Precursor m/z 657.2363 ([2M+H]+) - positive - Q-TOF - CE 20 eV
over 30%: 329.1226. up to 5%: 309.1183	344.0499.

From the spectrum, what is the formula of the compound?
C14H15F3N4O2
